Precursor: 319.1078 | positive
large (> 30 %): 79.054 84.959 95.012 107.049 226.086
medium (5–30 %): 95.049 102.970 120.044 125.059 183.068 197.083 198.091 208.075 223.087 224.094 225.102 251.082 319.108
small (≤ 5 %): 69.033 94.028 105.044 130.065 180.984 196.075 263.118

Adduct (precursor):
[M+H]+
Candidate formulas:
C19H14N2O3 (+0.3 ppm), C7H14F4N8S (+2.2 ppm), C14H17F3N2OS (-2.7 ppm), C9H23N2O6PS (-2.9 ppm); 34 CHNOPSFCl formulas within 5 ppm
Composition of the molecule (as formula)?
C19H14N2O3
Ion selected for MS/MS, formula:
C19H15N2O3+
Compound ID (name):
N-[4-(6-methyl-1,3-benzoxazol-2-yl)phenyl]-2-furamide
In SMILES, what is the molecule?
Cc1ccc2nc(-c3ccc(NC(=O)c4ccco4)cc3)oc2c1
Instrument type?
Orbitrap ID-X
Collision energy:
NCE 60%
